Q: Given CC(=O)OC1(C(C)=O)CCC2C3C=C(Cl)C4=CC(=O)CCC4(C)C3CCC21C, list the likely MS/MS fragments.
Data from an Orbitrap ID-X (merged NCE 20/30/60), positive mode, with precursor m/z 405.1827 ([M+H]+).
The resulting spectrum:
peak	ProductMz	Abund
1	43.0176	0.47
2	251.1426	0.29
3	265.1582	0.24
4	267.1734	0.84
5	301.1353	0.97
6	302.1432	0.26
7	303.1510	0.28
8	309.1851	1.00
9	310.2163	0.54
10	345.1622	0.43
